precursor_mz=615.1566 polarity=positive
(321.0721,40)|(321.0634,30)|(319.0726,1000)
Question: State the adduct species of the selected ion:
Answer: [2M+Na]+
Question: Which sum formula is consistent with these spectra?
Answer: C13H16N2O4S
Question: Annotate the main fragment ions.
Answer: 319.0726 C13H16N2NaO4S+
Question: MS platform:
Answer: Bruker timsTOF Pro 2
Question: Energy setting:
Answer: 20 eV
Question: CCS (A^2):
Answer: 227.0
